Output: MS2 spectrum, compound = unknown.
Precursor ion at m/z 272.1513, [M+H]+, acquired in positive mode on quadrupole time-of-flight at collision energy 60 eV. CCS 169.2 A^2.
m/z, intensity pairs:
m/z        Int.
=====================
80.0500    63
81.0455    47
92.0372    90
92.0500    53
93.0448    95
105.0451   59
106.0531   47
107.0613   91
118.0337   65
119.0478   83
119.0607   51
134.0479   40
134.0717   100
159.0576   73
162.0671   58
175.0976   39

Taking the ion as [M+H]+, the neutral mass is 272.1513 - 1.0073 = 271.1440 Da.
10 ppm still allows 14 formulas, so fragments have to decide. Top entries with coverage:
C11H18FN5O2 -1.6 ppm, 85%
C14H17N5O +2.6 ppm, 94%
C11H21N5OS -9.8 ppm, 91%
Chosen: C14H17N5O. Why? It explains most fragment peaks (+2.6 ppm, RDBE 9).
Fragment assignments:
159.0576 C9H7N2O+, loss of C5H11N3
134.0717 C7H8N3+, loss of C7H10N2O
107.0613 C6H7N2+, loss of C8H11N3O
93.0448 C5H5N2+, loss of C9H13N3O
92.0372 C5H4N2+, loss of C9H14N3O
Interpreted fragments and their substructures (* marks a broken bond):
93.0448 *c1c(C)nn(C)c1*
92.0372 *c1c(C)nn(C)c1*
Conclusion: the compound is CC#CCNC(=O)c1c(C)nn(C)c1-n1ccnc1C, formula C14H17N5O.
